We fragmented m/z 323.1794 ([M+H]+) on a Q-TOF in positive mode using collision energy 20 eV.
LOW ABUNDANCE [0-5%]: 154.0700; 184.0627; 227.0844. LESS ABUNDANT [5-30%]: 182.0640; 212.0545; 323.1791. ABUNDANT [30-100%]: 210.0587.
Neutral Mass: 322.1715
Candidate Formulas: C25H22 (-0.1 ppm), C17H26N2O2S (+1.9 ppm), C15H25F3N2S (+9.5 ppm); 29 CHNOPSFCl formulas within 10 ppm
Formula: C17H26N2O2S
Fragments: 210.0587 C10H12NO2S+; 182.0640 C9H12NOS+
Smiles: O=C(Cn1c2c(sc1=O)CCCCC2)NC1CCCCCC1
